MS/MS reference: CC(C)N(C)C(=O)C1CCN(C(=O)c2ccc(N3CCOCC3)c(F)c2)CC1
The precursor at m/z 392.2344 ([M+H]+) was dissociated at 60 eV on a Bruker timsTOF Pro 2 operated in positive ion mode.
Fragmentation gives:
Product m/z,intensity,Annotation
109.0456,21,C7H6F+
116.0501,6,
122.0408,7,C7H5FN+
124.0565,8,C7H7FN+
136.0329,6,
136.0563,9,C8H7FN+
137.0636,5,C8H8FN+
138.0723,6,C8H9FN+
152.0877,6,C9H11FN+
164.0513,7,C9H7FNO+
180.0828,16,C10H11FNO+
208.0775,100,C11H11FNO2+
Ion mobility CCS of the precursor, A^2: 200.9
